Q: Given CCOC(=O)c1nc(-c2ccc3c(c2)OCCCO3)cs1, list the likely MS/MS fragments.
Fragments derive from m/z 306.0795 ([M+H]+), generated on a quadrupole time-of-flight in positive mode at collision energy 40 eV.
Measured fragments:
m/z	relative abundance
260.038	12
232.043	14
204.012	7
189.996	3
174.068	14
174.001	100
162.001	3
148.005	3
146.006	42
CCS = 171.3
